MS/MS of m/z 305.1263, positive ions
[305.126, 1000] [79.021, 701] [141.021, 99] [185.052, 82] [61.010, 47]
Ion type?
[M+Na]+
So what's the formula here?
C17H18N2O2
Chemical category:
Benzene and substituted derivatives / Diphenylmethanes
Predicted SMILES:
CC(=O)Nc1ccc(Cc2ccc(NC(C)=O)cc2)cc1
Can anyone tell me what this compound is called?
4',4''-Methylenebis(acetanilide)
Instrument:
Orbitrap ID-X
Collision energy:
20% (normalized)
